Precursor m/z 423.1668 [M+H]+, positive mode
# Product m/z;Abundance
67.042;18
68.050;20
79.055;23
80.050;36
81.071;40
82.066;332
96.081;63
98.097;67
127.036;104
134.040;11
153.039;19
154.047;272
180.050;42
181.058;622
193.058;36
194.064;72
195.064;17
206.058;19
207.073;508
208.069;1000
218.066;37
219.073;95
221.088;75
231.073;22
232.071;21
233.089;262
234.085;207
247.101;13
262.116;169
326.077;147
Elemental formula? C20H24F2N4O2S
Which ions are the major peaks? 234.085 C12H10F2N3+; 233.089 C13H11F2N2+; 207.073 C11H9F2N2+; 181.058 C9H7F2N2+; 82.066 C5H8N+
Determine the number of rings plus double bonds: 10
Name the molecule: 2-({4-[5-(3,4-difluorophenyl)-1H-imidazol-2-yl]piperidin-1-yl}sulfonyl)-2-azabicyclo[2.2.1]heptane
Structure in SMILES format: O=S(=O)(N1CCC(c2ncc(-c3ccc(F)c(F)c3)[nH]2)CC1)N1CC2CCC1C2
Instrument: Bruker timsTOF Pro 2
Energy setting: 60 eV
Collision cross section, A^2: 197.8
